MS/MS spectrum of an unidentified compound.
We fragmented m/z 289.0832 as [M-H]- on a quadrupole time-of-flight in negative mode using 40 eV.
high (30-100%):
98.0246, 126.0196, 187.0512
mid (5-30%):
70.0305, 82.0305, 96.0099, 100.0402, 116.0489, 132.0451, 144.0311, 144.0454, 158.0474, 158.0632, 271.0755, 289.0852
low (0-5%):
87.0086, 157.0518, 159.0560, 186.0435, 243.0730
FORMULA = C14H14N2O5
SMILES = CC(O)(CNC(=O)c1cc(-c2ccccc2)no1)C(=O)O
